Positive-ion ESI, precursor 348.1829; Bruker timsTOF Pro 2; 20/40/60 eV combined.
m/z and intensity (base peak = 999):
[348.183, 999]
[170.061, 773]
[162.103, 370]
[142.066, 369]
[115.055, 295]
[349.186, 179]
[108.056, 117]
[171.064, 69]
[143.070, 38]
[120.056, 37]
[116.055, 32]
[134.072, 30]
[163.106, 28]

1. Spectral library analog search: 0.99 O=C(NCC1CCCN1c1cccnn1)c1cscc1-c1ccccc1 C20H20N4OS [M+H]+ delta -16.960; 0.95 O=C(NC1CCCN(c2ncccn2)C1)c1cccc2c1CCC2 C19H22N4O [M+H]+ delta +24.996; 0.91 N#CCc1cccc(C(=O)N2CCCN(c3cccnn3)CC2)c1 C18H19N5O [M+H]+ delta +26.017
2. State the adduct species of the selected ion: [M+H]+
3. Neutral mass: 347.1746
4. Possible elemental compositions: C9H24ClF2N9O (-1.2 ppm), C18H26N3O2P (-1.8 ppm), C20H21N5O (+2.9 ppm), C12H25F4N5S (-3.0 ppm), C13H28ClF2N3O3 (-8.9 ppm); 38 CHNOPSFCl formulas within 10 ppm
5. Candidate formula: C20H21N5O
6. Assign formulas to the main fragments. 170.061 C11H8NO+; 162.103 C9H12N3+; 142.066 C10H8N+; 120.056 C6H6N3+; 108.056 C5H6N3+
7. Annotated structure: Cc1ccc2cc(C(=O)NCC3CCCN3c3cccnn3)ccc2n1
